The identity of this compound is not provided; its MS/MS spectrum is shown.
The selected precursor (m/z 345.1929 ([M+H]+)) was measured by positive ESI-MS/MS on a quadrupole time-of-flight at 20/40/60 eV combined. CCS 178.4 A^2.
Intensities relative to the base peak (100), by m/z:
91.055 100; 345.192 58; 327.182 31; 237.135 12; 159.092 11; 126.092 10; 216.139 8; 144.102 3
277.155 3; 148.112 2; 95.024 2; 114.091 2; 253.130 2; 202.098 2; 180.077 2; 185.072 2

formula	C18H24N4O3
name	N-{[(3S,5R)-4-benzyl-3-(hydroxymethyl)-5-methylmorpholin-3-yl]methyl}-1H-imidazole-2-carboxamide
smiles	CC1COCC(CO)(CNC(=O)c2ncc[nH]2)N1Cc1ccccc1
